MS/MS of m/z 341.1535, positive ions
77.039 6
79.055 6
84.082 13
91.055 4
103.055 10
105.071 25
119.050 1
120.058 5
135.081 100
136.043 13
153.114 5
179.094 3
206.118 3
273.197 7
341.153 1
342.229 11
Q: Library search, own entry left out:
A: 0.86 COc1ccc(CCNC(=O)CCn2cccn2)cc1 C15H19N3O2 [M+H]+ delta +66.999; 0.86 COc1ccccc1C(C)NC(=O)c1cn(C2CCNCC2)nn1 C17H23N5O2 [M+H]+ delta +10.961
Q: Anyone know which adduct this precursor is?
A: [M+H]+
Q: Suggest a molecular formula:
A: C16H24N2O4S
Q: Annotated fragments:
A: 136.043 C4H10NO2S+, 135.081 C9H11O+, 105.071 C8H9+, 103.055 C8H7+, 84.082 C5H10N+
Q: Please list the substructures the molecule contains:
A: sulfone, methoxy, urea, benzene ring
Q: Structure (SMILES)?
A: CCN(C(=O)N1CCS(=O)(=O)CC1)C(C)c1cccc(OC)c1
Q: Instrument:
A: Bruker timsTOF Pro 2
Q: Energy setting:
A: stepped 20/40/60 eV
Q: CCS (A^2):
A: 177.8
